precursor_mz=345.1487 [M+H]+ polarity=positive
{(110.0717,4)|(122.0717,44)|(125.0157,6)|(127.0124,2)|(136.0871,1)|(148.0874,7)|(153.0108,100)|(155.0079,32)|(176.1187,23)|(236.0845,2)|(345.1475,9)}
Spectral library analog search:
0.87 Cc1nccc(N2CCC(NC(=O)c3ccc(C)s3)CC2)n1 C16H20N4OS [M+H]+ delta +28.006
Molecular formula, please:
C18H21ClN4O
Determine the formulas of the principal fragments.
176.1187 C10H14N3+; 153.0108 C8H6ClO+; 122.0717 C6H8N3+
List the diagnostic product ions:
125.0157 = chlorobenzyl
Degrees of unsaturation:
10
Proposed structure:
Cc1cc(N2CCC(NC(=O)c3cccc(C)c3Cl)CC2)ncn1
Instrument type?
Bruker timsTOF Pro 2
Which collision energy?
40 eV
Collision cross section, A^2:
186.6
